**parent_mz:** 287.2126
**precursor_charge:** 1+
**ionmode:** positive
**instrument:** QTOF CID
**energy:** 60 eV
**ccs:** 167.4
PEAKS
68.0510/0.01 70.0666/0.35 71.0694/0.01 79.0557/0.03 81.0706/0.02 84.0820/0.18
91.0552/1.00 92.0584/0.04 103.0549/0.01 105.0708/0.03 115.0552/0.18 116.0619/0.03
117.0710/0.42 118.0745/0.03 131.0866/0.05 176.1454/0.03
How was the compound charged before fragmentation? [M+H]+. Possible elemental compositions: C15H27FN2O2 (-1.2 ppm), C18H26N2O (+2.8 ppm), C16H31O2P (-2.9 ppm); 8 CHNOPSFCl formulas within 10 ppm. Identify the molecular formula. C18H26N2O. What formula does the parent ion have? C18H27N2O+. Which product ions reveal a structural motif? 91.0552 = benzyl/tropylium; 84.0820 = tetrahydropyridinium (piperidine type); 70.0666 = pyrrolinium (proline/pyrrolidine immonium). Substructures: amide, secondary amine, benzene ring, piperidine, pyrrolidine. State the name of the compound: 1-(2-benzylpiperidin-1-yl)-2-(pyrrolidin-2-yl)ethan-1-one. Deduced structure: O=C(CC1CCCN1)N1CCCCC1Cc1ccccc1.
